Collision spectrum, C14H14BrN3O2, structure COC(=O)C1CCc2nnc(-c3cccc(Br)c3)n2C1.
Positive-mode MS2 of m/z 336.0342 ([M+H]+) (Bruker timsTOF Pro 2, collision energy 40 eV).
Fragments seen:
**>30%** 276.0133 [C12H11BrN3+]	336.0348 [C14H15BrN3O2+]
**5-30%** 181.9604	196.0870 [C12H10N3+]	197.0949	208.9718	261.9985 [C11H9BrN3+]	304.0082 [C13H11BrN3O+]
**<5%** 95.0610	235.9823 [C9H7BrN3+]	249.9989 [C10H9BrN3+]	273.9982 [C12H9BrN3+]
Collision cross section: 167.9
